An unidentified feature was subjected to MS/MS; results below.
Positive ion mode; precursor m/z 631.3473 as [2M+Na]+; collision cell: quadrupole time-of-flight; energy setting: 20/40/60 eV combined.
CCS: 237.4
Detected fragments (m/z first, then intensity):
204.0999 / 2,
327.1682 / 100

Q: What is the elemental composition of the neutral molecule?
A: C17H24N2O3
Q: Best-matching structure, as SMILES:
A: c1cc(C2CCCN2C(=O)NC2CC=CCC2)oc1COC
